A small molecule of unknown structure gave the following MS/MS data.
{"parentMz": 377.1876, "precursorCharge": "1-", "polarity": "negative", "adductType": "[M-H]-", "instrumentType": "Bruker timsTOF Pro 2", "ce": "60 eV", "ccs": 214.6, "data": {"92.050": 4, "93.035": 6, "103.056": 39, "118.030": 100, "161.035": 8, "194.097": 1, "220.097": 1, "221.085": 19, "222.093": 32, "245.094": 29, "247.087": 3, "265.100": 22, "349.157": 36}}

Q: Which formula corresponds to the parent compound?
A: C23H26N2O3
Q: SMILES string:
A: O=C(Nc1ccc(C(=O)NC2CCOCC2)cc1)c1ccc(C2CCC2)cc1
Q: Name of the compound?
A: 4-cyclobutyl-N-{4-[(oxan-4-yl)carbamoyl]phenyl}benzamide
